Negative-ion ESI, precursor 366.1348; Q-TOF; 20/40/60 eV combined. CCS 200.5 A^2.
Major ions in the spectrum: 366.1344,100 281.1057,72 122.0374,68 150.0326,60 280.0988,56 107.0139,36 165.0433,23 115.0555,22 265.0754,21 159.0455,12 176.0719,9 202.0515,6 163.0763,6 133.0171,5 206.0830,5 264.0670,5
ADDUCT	[M-H]-
FORMULA	C21H21NO5
SMILES	C=CCOc1ccc(C(=O)NC2(C(=O)O)Cc3ccccc3C2)cc1OC
NAME	2-[3-methoxy-4-(prop-2-en-1-yloxy)benzamido]-2,3-dihydro-1H-indene-2-carboxylic acid
